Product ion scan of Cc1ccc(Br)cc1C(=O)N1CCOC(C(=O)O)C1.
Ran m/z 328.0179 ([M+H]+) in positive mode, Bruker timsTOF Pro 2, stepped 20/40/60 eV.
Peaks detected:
| Peak m/z | abundance |
| ---: | ---: |
| 89.0390 | 70 |
| 90.0466 | 162 |
| 168.9653 | 504 |
| 196.9602 | 999 |
| 328.0185 | 73 |
Ion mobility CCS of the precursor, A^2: 162.4
